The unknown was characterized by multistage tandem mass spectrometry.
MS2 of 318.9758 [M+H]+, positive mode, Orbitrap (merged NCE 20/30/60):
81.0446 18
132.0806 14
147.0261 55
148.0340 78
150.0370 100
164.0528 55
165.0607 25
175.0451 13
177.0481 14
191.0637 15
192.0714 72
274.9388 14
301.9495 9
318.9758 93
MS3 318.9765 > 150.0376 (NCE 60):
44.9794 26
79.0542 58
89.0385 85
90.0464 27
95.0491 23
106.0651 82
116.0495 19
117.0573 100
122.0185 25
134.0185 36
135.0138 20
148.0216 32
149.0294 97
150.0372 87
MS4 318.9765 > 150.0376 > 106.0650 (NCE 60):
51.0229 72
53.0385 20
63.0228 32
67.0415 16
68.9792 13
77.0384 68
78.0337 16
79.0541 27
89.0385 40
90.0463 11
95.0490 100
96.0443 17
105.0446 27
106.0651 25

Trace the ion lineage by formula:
C10H12IN2S+ -(C2H4IN)-> C8H8NS+ -(CS)-> C7H8N+
FORMULA: C10H11IN2S
SMILES: Cc1sc(C)c(C2C=CNC=N2)c1I
NAME: 6-(4-iodo-2,5-dimethyl-3-thienyl)-1,6-dihydropyrimidine
